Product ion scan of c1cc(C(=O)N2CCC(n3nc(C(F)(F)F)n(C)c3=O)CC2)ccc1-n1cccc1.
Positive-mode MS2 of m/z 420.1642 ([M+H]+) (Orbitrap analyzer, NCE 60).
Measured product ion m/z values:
115.0540 (31), 142.0650 (100, C10H8N+), 160.0757 (2, C10H10NO+), 170.0600 (99, C11H8NO+)
